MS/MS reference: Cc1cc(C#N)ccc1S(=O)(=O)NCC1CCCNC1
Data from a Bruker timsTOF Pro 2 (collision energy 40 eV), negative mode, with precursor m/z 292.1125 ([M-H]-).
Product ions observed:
Intense	131.062 228.151
Moderate	116.051 [C8H6N-] 130.054 132.045 143.062 180.012 [C8H6NO2S-] 226.135
